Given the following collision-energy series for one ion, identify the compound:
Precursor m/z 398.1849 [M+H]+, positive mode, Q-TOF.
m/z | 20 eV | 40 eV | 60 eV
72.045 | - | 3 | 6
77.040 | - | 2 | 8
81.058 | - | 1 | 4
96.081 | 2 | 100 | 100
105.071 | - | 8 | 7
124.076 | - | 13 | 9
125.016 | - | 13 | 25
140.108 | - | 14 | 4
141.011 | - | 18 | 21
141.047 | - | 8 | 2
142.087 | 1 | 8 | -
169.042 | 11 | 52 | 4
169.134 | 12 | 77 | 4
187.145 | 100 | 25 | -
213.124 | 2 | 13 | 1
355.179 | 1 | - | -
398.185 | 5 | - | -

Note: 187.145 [C9H19N2O2+] is the top peak at low CE, replaced by 96.081 [C6H10N+] once the energy is high.
Molecular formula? C19H28ClN3O4
Identify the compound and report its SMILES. CCOc1cc(Cl)ccc1CNC(=O)N1CCCC(O)(CC(=O)N(C)C)C1
